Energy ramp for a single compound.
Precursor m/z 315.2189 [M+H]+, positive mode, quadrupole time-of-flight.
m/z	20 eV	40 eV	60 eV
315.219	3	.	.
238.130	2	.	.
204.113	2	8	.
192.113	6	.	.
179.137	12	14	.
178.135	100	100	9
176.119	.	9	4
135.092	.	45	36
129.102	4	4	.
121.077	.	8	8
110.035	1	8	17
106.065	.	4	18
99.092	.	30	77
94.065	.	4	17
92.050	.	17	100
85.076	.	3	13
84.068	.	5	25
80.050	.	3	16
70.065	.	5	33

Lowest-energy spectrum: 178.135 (C10H16N3+) on top. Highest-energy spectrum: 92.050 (C6H6N+) on top.
1. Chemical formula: C18H26N4O
2. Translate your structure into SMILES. O=C(NCCC1=CCCC1)N1CCN(Cc2ccccn2)CC1
